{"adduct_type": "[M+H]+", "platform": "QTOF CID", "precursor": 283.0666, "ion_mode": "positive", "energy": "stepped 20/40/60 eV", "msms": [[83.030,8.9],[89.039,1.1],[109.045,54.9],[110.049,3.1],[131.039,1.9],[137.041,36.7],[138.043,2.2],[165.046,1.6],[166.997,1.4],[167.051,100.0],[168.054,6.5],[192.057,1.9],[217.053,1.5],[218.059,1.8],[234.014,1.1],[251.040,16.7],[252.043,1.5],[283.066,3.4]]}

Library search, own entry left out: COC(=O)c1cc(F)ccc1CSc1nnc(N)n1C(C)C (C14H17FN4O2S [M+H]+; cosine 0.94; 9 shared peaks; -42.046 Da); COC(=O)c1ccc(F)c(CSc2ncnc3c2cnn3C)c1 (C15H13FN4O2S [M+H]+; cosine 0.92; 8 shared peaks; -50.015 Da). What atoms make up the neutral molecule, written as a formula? C11H11FN4O2S. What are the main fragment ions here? 167.051 C9H8FO2+, 137.041 C8H6FO+, 109.045 C7H6F+. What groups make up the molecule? ester, methoxy, thioether, benzene ring, aryl fluoride. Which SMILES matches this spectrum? COC(=O)c1cc(F)ccc1CSc1nnc(N)[nH]1.
